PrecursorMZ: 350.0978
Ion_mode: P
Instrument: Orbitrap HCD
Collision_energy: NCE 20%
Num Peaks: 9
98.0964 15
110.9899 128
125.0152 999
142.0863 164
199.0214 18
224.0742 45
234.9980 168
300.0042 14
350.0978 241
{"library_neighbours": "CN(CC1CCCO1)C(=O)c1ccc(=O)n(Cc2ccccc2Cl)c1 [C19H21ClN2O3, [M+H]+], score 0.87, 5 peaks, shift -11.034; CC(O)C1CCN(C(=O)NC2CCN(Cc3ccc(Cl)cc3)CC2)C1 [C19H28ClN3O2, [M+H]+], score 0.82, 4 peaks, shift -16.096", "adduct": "[M+H]+", "candidate_formulas": "C10H22Cl2FN5OS (-0.3 ppm), C18H20ClNO2S (+0.6 ppm), C13H21Cl2N5S (+3.0 ppm), C15H18ClF2NO4 (+3.7 ppm), C14H13F2N7S (-4.6 ppm); 47 CHNOPSFCl formulas within 5 ppm", "formula": "C18H20ClNO2S", "fragments": "224.0742 C11H14NO2S+; 142.0863 C7H12NO2+; 125.0152 C7H6Cl+; 110.9899 C5H3OS+", "smiles": "O=C(c1ccsc1)N1CCC(COCc2ccc(Cl)cc2)CC1"}
